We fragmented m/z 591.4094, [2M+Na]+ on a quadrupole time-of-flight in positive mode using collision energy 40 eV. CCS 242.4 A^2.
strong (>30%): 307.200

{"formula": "C15H28N2O3", "fragments": "307.200 C15H28N2NaO3+"}
